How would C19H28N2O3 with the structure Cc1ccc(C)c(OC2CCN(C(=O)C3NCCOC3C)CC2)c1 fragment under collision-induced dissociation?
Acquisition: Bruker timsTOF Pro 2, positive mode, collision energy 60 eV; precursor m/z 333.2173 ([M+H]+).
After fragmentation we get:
   peak_mz        int
=====================
    70.066          4
    72.082         12
    80.050          9
    82.066         31
    84.082         12
   100.076        100
